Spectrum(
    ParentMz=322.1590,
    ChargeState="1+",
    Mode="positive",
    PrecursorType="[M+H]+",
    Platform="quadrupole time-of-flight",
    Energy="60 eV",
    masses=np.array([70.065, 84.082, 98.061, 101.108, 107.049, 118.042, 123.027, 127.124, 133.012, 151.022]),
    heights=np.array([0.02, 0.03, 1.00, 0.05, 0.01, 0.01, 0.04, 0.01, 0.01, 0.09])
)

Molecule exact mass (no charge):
321.1511
Give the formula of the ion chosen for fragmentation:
C16H24N3O2S+
For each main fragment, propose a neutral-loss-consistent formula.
151.022 C8H7OS+; 101.108 C5H13N2+; 98.061 C5H8NO+
Fragment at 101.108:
C5H13N2+
Single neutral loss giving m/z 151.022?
C8H17N3O
Based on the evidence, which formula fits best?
C16H23N3O2S
Total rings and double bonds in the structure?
7
What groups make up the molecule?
amide, tertiary amine, thioether, benzene ring, piperazine
Identify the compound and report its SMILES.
CN1CCN(CCNC(=O)C2CSc3ccccc3O2)CC1
